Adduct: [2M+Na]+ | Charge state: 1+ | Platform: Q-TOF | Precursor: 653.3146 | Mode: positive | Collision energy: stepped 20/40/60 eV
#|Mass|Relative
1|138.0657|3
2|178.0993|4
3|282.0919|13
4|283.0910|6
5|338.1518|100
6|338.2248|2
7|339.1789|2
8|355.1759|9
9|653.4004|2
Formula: C14H25N3O3S
Smiles: C(=O)(c1ccnn1C(C)C)N(CCS(C)(=O)=O)C(C)(C)C
